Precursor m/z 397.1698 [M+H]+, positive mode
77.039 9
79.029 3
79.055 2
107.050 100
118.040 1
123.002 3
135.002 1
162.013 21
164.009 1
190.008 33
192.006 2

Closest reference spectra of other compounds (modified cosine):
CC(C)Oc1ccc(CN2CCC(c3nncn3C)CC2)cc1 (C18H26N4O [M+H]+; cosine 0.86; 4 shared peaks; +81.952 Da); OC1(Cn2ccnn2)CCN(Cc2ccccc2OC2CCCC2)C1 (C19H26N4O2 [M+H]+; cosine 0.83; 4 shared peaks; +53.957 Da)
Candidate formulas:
C21H24N4O2S (+1.3 ppm), C16H28O11 (-1.6 ppm), C28H25Cl (-4.9 ppm), C13H29ClN8S2 (-5.0 ppm), C10H26F2N6O6S (+5.7 ppm); 117 CHNOPSFCl formulas within 10 ppm
What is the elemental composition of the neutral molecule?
C21H24N4O2S
Determine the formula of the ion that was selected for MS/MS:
C21H25N4O2S+
Label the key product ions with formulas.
190.008 C8H4N3OS+; 162.013 C7H4N3S+; 123.002 C5H3N2S+; 107.050 C7H7O+; 77.039 C6H5+
Substructures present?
amide; benzene ring; thiazole; pyrimidine
Proposed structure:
CC(CCc1ccc(OC(C)C)cc1)NC(=O)c1csc(-c2ncccn2)n1
Compound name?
N-{4-[4-(propan-2-yloxy)phenyl]butan-2-yl}-2-(pyrimidin-2-yl)-1,3-thiazole-4-carboxamide
Which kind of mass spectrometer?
Bruker timsTOF Pro 2
Which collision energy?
60 eV
CCS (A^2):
192.1
